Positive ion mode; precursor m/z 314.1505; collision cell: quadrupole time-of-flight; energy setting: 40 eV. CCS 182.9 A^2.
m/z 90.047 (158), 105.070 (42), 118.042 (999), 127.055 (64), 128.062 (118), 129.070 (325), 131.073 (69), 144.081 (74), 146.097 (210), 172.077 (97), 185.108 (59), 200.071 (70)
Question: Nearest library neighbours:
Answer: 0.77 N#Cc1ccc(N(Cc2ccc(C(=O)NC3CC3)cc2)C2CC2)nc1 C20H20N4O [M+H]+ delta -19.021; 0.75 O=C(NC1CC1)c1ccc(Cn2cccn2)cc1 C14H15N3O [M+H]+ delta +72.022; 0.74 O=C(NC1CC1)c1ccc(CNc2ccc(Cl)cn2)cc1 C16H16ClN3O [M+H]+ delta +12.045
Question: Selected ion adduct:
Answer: [M+H]+
Question: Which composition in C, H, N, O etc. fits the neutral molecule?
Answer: C17H19N3O3
Question: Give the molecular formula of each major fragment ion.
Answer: 172.077 C11H10NO+, 146.097 C10H12N+, 90.047 C7H6+
Question: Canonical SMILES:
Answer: Cc1cc(C)n(Cc2ccc(C(=O)NC3(C(=O)O)CC3)cc2)n1
